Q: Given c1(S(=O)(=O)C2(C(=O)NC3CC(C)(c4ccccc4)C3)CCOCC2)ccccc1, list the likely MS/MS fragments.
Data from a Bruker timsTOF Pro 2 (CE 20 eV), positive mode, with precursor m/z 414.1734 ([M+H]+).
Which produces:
117.0706 27
125.0065 56
145.1020 582
174.1287 80
242.1550 472
270.0806 103
272.1656 621
414.1746 999
